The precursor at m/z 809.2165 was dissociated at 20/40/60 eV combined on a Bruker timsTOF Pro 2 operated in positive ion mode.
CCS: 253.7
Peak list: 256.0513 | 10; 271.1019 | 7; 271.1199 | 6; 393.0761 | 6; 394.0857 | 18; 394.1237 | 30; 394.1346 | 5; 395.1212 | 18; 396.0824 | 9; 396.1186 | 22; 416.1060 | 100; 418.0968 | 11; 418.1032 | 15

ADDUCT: [2M+Na]+
FORMULA: C20H21ClFNO4
SMILES: COc1ccc(C2CCCN2C(=O)COc2ccc(F)cc2Cl)cc1OC
NAME: 2-(2-chloro-4-fluorophenoxy)-1-[2-(3,4-dimethoxyphenyl)pyrrolidin-1-yl]ethan-1-one
